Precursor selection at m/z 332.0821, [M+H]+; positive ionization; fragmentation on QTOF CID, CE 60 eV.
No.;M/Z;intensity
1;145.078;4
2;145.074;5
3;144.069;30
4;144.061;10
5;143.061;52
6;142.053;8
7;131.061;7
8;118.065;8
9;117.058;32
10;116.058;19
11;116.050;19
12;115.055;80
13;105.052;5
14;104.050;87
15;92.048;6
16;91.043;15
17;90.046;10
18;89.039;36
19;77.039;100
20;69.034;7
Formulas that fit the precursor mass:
C14H13N5O3S (+2.8 ppm), C8H15F2N5O5S (-4.1 ppm), C9H14ClN9OS (+5.3 ppm), C9H13F4N5O2S (+6.7 ppm), C11H15Cl2N7O (+10.0 ppm); 77 CHNOPSFCl formulas within 10 ppm
What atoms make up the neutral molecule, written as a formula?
C14H13N5O3S
SMILES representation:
O=S(=O)(Nc1noc(C2CC2)n1)c1cnn(-c2ccccc2)c1
Which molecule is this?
N-(5-cyclopropyl-1,2,4-oxadiazol-3-yl)-1-phenyl-1H-pyrazole-4-sulfonamide
